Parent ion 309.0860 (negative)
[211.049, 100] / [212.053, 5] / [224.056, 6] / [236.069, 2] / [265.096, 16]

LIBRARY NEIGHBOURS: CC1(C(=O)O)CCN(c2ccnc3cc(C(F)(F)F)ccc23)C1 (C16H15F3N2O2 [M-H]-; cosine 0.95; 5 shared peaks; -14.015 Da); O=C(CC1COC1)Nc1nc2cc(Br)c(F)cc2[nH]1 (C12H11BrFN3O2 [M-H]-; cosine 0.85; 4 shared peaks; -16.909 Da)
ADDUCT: [M-H]-
NEUTRAL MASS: 310.0929
CANDIDATE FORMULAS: C15H13F3N2O2 (+1.2 ppm), C12H17ClF6 (+3.2 ppm), C10H16F2N4O3S (+7.0 ppm); 60 CHNOPSFCl formulas within 10 ppm
FORMULA: C15H13F3N2O2
SMILES: O=C(O)C1CCN(c2ccnc3cc(C(F)(F)F)ccc23)C1
INSTRUMENT: Bruker timsTOF Pro 2
COLLISION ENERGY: 40 eV
CCS: 172.0
